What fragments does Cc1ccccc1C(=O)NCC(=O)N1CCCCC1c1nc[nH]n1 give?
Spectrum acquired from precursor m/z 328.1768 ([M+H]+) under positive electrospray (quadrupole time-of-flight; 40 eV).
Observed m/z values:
- large, over 30%: 119.049 [C8H7O+],84.081 [C5H10N+],153.114 [C7H13N4+],91.055 [C7H7+]
- medium, 5 to 30%: 70.040 [C2H4N3+]
- small, up to 5%: 193.109 [C9H13N4O+],136.088 [C7H10N3+]
CCS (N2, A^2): 178.8
